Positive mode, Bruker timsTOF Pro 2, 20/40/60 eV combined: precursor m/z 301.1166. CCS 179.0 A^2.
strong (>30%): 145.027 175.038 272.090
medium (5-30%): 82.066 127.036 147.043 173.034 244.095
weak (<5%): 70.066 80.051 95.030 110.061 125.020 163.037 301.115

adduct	[M+H]+
formula	C14H15F3N2O2
fragments	272.090 C13H13F3NO2+, 175.038 C8H6F3O+, 145.027 C7H4F3+
smiles	O=C(COc1cccc(C(F)(F)F)c1)NC1C2CNCC21
